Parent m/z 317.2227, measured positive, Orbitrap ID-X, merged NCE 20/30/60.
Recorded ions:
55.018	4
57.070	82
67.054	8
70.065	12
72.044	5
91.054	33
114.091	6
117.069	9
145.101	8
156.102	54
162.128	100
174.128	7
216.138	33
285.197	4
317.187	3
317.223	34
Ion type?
[M+H]+
Monoisotopic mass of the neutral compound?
316.2151
What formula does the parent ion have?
C19H29N2O2+
Note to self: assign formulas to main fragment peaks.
216.138 C14H18NO+; 162.128 C11H16N+; 156.102 C8H14NO2+; 117.069 C9H9+; 91.054 C7H7+; 70.065 C4H8N+; 67.054 C5H7+; 57.070 C4H9+
The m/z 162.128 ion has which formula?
C11H16N+
Precursor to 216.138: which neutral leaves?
C5H11NO
What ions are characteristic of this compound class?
91.054 = benzyl/tropylium, 70.065 = pyrrolinium (proline/pyrrolidine immonium), 57.070 = butyl cation
What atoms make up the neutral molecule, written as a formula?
C19H28N2O2
Rings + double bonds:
7
Substructures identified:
amide, benzene ring, pyrrolidine
Suggested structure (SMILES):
CC(C)(C)C(=O)NCCC(=O)N1CCCC1Cc1ccccc1
Compound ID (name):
N-[3-(2-benzylpyrrolidin-1-yl)-3-oxopropyl]-2,2-dimethylpropanamide
